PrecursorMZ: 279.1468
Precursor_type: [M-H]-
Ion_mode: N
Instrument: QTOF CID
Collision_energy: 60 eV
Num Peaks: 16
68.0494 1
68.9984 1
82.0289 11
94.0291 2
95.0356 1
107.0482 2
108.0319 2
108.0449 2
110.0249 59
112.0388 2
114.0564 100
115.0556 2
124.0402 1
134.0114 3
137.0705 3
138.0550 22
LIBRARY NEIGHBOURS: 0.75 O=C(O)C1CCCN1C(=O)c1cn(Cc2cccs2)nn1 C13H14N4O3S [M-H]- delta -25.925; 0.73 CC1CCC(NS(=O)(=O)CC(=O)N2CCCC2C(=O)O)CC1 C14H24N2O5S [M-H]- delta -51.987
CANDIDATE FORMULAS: C13H20N4O3 (+1.9 ppm), C11H22F2N4S (+2.7 ppm), C13H28O2S2 (+3.6 ppm), C11H25N2O4P (-4.0 ppm); 11 CHNOPSFCl formulas within 10 ppm
FORMULA: C13H20N4O3
FRAGMENTS: 114.0564 C5H8NO2-; 110.0249 C5H4NO2-; 82.0289 C4H4NO-
GROUPS: carboxylic acid, amide, pyrrolidine
SMILES: CC(C)CCn1cc(C(=O)N2CCCC2C(=O)O)nn1
NAME: (2R)-1-[1-(3-methylbutyl)-1H-1,2,3-triazole-4-carbonyl]pyrrolidine-2-carboxylic acid
